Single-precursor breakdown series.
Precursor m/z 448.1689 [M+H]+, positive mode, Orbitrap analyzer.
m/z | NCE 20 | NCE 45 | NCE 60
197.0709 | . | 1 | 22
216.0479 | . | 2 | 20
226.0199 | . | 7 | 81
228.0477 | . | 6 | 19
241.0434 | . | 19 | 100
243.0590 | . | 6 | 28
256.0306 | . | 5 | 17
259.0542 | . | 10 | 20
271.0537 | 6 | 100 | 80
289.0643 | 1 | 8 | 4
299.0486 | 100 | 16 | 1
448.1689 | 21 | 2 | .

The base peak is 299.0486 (C15H11N2O3S+) when the collision energy is low and 241.0434 (C13H9N2OS+) when it is high.
{"fragments": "299.0486 C15H11N2O3S+, 271.0537 C14H11N2O2S+, 243.0590 C13H11N2OS+, 241.0434 C13H9N2OS+, 226.0199 C12H6N2OS+", "formula": "C25H25N3O3S", "smiles": "O(C)c1ccc(-c2csc3ncn(CC(=O)Nc4c(CC)cccc4CC)c(=O)c23)cc1"}
